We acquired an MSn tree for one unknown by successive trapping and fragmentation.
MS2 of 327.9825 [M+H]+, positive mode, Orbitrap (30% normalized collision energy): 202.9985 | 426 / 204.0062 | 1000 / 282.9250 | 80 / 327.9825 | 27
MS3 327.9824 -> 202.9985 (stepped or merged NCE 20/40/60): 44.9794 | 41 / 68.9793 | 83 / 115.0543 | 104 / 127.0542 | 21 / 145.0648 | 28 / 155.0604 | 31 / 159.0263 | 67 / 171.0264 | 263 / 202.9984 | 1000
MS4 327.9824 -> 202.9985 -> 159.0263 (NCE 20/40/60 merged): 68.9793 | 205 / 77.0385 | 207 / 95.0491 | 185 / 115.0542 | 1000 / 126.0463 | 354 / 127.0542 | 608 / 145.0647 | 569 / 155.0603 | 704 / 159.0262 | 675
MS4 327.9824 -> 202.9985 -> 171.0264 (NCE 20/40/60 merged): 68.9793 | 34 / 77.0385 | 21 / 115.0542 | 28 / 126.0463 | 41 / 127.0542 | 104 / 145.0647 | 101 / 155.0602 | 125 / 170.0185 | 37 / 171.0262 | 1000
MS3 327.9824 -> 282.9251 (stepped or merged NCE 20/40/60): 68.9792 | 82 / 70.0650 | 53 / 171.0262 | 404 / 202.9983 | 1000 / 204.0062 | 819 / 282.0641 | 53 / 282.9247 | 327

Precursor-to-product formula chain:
C13H15BrNS2+ -(C2H8BrN)-> C11H7S2+ -(CS)-> C10H7S+
C13H15BrNS2+ -(C2H8BrN)-> C11H7S2+ -(S)-> C11H7S+
C13H15BrNS2+ -(C2H7N)-> C11H8BrS2+
Formula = C13H14BrNS2
Smiles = CN(C)Cc1ccccc1Sc1ccc(Br)s1
